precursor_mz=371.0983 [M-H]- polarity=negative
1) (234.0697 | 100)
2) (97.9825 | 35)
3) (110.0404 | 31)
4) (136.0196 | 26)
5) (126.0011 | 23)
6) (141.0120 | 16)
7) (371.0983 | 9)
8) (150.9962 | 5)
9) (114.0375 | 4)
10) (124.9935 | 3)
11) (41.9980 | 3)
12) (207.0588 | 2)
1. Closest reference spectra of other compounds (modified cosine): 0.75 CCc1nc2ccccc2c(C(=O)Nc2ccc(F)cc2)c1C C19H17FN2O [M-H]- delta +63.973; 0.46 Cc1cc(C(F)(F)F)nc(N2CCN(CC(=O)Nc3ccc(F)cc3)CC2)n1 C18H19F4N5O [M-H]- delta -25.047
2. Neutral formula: C18H17FN4O2S
3. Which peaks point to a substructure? 41.9980 = cyanate
4. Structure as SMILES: O=C(Nc1ccc(F)cc1)N1CCC(c2nnc(-c3ccco3)s2)CC1
5. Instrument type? Orbitrap ID-X
6. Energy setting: NCE 30%
